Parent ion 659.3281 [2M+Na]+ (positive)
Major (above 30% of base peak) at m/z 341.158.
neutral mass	318.1692
formula	C16H22N4O3
precursor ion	C32H44N8NaO6+
instrument	Bruker timsTOF Pro 2
collision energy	20 eV
ccs	257.9
